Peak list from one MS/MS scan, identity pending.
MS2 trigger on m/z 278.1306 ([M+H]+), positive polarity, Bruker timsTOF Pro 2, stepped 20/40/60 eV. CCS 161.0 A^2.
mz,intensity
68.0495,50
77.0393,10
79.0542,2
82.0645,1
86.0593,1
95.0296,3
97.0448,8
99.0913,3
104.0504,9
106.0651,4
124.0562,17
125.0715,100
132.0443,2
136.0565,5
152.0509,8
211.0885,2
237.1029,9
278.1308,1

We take [M+H]+, so the intact neutral weighs 278.1306 - 1.0073 = 277.1233 Da.
A 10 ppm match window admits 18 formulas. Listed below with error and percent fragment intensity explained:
C7H16FN9S -0.1 ppm, 98%
C14H16FN3O2 +2.4 ppm, 100%
C7H13F2N9O +8.0 ppm, 100%
Although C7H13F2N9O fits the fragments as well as C14H16FN3O2 does, the formula is C14H16FN3O2 (+2.4 ppm, RDBE 8).
With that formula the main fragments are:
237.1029 C12H14FN2O2+, loss of C2H3N
152.0509 C8H7FNO+, loss of C6H10N2O
125.0715 C6H9N2O+, loss of C8H8FNO
124.0562 C7H7FN+, loss of C7H10N2O2
68.0495 C4H6N+, loss of C10H11FN2O2
Substructure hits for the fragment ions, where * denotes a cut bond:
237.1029 *C(C)N(C)C(=O)C(=O)Nc1cccc(C)c1F
152.0509 *C(=O)Nc1cccc(C)c1F
125.0715 *C(=O)N(C)C(C)CC#N
124.0562 *Nc1cccc(C)c1F
Here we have N-(1-cyanopropan-2-yl)-N'-(2-fluoro-3-methylphenyl)-N-methylethanediamide, C14H16FN3O2, whose SMILES is Cc1cccc(NC(=O)C(=O)N(C)C(C)CC#N)c1F.
